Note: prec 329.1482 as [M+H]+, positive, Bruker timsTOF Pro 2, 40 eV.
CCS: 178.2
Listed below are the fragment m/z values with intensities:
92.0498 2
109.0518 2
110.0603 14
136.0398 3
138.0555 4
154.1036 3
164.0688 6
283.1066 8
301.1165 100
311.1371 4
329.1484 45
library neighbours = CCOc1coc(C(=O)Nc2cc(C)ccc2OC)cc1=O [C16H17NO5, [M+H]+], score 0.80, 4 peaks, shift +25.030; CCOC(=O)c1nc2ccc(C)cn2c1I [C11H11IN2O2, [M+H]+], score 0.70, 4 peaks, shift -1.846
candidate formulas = C16H19F3N2O2 (+3.2 ppm), C9H22FN6O4P (-4.6 ppm), C10H22ClFN6O3 (-5.1 ppm), C14H27F2O2PS (-8.6 ppm), C13H28O5S2 (+9.5 ppm); 49 CHNOPSFCl formulas within 10 ppm
formula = C16H19F3N2O2
smiles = Cc1cc(C(=O)N2CCC(C(F)(F)F)C3(CCC3)C2)cc(O)n1
